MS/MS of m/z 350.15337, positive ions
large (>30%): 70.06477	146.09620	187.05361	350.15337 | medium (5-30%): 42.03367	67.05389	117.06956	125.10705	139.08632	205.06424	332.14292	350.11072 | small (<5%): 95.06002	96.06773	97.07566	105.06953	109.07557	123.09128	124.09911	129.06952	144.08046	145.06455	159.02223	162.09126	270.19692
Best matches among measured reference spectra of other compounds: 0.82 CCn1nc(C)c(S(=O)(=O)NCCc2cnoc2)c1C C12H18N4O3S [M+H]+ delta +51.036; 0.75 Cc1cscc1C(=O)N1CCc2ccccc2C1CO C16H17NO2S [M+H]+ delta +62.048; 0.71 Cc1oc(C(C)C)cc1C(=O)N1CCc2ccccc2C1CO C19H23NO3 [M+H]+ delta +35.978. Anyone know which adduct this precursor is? [M+H]+. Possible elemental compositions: C17H23N3O3S (+0.2 ppm), C17H20F5NO (-1.2 ppm), C25H19NO (-1.6 ppm), C13H26ClF2NO5 (-1.9 ppm); 32 CHNOPSFCl formulas within 5 ppm. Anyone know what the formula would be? C17H23N3O3S. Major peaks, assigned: 187.05361 C7H11N2O2S+; 146.09620 C10H12N+; 70.06477 C4H8N+. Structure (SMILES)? CCn1nc(C)c(S(=O)(=O)NCC2Cc3ccccc3CO2)c1C. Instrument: Orbitrap ID-X. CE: stepped or merged NCE 20/30/60.
